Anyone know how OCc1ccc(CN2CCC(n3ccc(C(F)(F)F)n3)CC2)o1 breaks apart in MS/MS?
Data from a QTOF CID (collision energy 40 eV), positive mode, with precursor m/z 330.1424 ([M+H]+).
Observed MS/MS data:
83.050/78 84.082/5 111.045/100 220.106/2
